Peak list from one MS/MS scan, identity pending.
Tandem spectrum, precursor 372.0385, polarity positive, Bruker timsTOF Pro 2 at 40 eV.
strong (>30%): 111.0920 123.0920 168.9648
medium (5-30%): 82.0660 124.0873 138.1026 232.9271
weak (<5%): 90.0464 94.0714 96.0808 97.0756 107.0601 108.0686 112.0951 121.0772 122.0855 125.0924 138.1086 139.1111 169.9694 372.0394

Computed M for [M+H]+: 372.0385 - 1.0073 = 371.0312
Elemental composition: C14H18BrN3O2S, +2.5 ppm, RDBE 7.
Identify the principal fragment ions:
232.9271 C7H6BrO2S+, loss of C7H13N3
168.9648 C7H6Br+, loss of C7H13N3O2S
138.1026 C7H12N3+, loss of C7H7BrO2S
124.0873 C6H10N3+, loss of C8H9BrO2S
123.0920 C7H11N2+, loss of C7H8BrNO2S
111.0920 C6H11N2+, loss of C8H8BrNO2S
Taken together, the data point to c1ccc(S(=O)(=O)NCc2c(C)nn(C)c2C)c(C)c1Br (C14H18BrN3O2S).
